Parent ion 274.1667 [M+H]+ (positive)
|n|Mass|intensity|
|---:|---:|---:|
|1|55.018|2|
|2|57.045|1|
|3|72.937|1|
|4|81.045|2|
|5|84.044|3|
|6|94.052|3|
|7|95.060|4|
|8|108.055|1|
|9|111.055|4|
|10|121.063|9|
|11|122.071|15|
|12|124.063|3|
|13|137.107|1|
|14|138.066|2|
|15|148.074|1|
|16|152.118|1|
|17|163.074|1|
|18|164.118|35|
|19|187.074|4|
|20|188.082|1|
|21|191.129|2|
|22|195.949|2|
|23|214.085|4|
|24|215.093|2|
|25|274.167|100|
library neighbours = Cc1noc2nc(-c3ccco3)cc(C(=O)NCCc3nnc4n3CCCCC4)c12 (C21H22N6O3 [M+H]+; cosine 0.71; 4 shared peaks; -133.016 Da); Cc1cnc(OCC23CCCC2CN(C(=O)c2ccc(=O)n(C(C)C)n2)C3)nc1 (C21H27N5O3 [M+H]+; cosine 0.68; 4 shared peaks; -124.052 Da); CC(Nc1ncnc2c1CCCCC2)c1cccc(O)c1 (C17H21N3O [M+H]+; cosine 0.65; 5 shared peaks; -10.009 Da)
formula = C14H19N5O
smiles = Cc1cc(=O)[nH]c(CNc2cc(CC(C)C)ncn2)n1
instrument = Orbitrap ID-X, MSn scans merged into one pseudo-MS2
collision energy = NCE 20/40/45/60 merged
